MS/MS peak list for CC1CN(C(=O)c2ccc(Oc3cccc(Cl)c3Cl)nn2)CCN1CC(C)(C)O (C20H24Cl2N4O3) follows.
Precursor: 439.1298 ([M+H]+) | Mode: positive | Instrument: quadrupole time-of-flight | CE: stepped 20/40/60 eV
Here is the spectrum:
strong: [439.132	421.121	350.047]
medium: [364.063	324.031	320.037	310.016	266.977	238.973	182.977	160.956	98.097]
CCS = 194.3
